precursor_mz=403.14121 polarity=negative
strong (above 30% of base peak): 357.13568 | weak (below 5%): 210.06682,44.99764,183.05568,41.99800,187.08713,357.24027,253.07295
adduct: [M+HCOO]-
neutral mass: 358.1430
candidate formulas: C21H18N4O2 (+0.1 ppm), C18H19FN4O3 (-3.1 ppm), C15H28F2O3S2 (-5.0 ppm); 40 CHNOPSFCl formulas within 5 ppm
formula: C21H18N4O2
groups: amide, benzene ring, pyridine
smiles: c1cnc2ccc(-c3nnc(CC(=O)NCCc4ccccc4)o3)cc2c1
instrument: Orbitrap ID-X
collision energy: 20% (normalized)
